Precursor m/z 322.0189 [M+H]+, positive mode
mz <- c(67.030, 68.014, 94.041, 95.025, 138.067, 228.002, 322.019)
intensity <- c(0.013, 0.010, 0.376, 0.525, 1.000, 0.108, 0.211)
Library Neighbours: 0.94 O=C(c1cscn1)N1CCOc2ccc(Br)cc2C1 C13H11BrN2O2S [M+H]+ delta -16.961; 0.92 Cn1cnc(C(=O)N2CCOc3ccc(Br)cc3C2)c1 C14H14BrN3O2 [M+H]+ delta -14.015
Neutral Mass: 321.0113
Formula: C13H12BrN3O2
Fragments: 138.067 C6H8N3O+, 95.025 C4H3N2O+, 94.041 C4H4N3+
Rdbe: 9
Smiles: O=C(c1cnc[nH]1)N1CCOc2ccc(Br)cc2C1
Instrument: Bruker timsTOF Pro 2
Collision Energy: 20/40/60 eV combined
Ccs: 164.3
